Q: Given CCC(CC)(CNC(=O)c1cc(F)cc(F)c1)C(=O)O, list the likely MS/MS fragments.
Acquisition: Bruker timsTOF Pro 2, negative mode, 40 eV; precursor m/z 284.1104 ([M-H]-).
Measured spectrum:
m/z:
73.0089, 93.0145, 93.0202, 113.0208, 115.0756, 156.0273
int:
12, 30, 5, 77, 3, 100
assignment:
C6H-, C6H2F-, -, C6H3F2-, C6H11O2-, C7H4F2NO-
CCS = 164.4
